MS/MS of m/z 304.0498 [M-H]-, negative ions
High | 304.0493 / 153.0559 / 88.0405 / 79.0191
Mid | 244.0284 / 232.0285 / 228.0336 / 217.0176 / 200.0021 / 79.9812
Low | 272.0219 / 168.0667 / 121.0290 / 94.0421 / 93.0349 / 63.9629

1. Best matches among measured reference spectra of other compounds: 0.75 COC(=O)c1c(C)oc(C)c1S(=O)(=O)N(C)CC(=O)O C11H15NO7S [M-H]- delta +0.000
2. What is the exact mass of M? 305.0569
3. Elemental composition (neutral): C11H15NO7S
4. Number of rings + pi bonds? 5
5. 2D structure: COC(=O)c1c(C)oc(C)c1S(=O)(=O)NC(C)C(=O)O
6. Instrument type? Bruker timsTOF Pro 2
7. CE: stepped 20/40/60 eV
8. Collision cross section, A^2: 164.6
